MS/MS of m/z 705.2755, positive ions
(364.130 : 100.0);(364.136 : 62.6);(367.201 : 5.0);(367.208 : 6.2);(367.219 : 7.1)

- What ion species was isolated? [2M+Na]+
- Candidate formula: C17H21F2NO4
- What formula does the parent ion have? C34H42F4N2NaO8+
- Instrument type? Bruker timsTOF Pro 2
- Which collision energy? 20 eV
- Collision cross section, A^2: 268.6
